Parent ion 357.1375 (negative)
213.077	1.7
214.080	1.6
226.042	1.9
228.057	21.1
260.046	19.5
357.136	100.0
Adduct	[M-H]-
Neutral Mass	358.1448
Formula	C20H23ClN2O2
Smiles	CC(C(=O)NC(CO)C(C)C)c1ccc2c(c1)[nH]c1ccc(Cl)cc12
Instrument	Orbitrap ID-X
Collision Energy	20% (normalized)
